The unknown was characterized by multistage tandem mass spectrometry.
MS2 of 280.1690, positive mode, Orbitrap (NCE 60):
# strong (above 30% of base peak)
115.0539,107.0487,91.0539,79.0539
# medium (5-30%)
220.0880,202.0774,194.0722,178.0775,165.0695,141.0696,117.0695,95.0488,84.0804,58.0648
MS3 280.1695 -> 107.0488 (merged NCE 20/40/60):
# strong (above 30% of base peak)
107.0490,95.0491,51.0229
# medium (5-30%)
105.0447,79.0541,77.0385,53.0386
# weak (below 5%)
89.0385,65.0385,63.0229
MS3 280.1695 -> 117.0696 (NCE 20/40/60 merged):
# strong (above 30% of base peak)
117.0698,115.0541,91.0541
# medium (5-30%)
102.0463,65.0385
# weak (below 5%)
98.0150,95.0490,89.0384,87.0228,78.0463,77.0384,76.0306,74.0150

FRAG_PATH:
C19H22NO+ -(C12H15N)-> C7H7O+
C19H22NO+ -(C10H13NO)-> C9H9+
- What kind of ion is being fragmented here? [M+H]+
- Anyone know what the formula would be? C19H21NO
- What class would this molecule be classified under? Organoheterocyclic compounds > Benzoxepines > Dibenzoxepines
- What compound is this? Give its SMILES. c1ccc2c(c1)C(=CCCN(C)C)c1ccccc1OC2
- What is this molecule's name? doxepin
